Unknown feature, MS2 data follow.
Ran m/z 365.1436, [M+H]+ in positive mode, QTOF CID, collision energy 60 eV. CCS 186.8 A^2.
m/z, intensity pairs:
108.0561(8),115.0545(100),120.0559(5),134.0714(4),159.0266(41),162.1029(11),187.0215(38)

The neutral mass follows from [M+H]+ as 365.1436 - 1.0073 = 364.1363 Da.
Elemental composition C20H20N4OS (+1.5 ppm, RDBE 13), picked from 102 formulas within 10 ppm.
Here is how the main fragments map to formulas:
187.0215 C11H7OS+, loss of C9H14N4
162.1029 C9H12N3+, loss of C11H9NOS
159.0266 C10H7S+, loss of C10H14N4O
134.0714 C7H8N3+, loss of C13H13NOS
120.0559 C6H6N3+, loss of C14H15NOS
108.0561 C5H6N3+, loss of C15H15NOS
Which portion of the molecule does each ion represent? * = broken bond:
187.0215 *C(=O)c1cscc1-c1ccccc1
162.1029 *CC1CCCN1c1cccnn1
159.0266 *c1cscc1-c1ccccc1
134.0714 *CCCN(*)c1cccnn1
These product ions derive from c1cccc(-c2cscc2C(=O)NCC2CCCN2c2cccnn2)c1, molecular formula C20H20N4OS.
